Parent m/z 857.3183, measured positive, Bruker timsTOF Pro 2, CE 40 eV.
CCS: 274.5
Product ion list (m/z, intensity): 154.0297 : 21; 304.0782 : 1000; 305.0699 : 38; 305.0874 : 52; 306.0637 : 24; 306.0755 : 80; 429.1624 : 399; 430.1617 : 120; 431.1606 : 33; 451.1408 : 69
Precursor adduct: [2M+H]+. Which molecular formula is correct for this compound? C18H28N4O4S2. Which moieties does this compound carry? amide; sulfonamide; urea; piperazine; thiophene. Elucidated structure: CC(=O)NCc1ccc(S(=O)(=O)N2CCN(C(=O)NC3CCCCC3)CC2)s1.
